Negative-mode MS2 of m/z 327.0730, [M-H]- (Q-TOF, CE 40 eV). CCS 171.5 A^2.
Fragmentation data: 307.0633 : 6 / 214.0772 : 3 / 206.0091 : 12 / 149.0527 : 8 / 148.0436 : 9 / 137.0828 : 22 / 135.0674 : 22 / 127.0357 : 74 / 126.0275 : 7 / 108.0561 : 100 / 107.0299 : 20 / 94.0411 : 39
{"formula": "C13H14F2N4O2S", "smiles": "[nH]1cnnc1C1CCN(S(=O)(=O)c2cc(F)c(C)cc2F)C1"}
